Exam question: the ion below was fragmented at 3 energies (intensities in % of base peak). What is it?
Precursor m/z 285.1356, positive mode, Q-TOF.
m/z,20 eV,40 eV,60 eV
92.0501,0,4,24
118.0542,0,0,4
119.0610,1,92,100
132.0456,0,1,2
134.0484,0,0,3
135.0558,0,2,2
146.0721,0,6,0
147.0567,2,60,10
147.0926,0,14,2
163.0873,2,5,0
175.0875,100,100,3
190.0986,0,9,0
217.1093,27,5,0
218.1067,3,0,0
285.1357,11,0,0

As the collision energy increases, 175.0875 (C10H11N2O+) gives way to 119.0610 (C7H7N2+) as the dominant ion.
How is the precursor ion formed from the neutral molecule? [M+H]+
Propose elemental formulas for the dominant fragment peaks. 217.1093 C11H13N4O+; 175.0875 C10H11N2O+; 147.0926 C9H11N2+; 147.0567 C8H7N2O+; 119.0610 C7H7N2+
Which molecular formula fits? C15H16N4O2
Inferred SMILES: CCn1c(=O)n(Cc2noc(C3CC3)n2)c2ccccc21
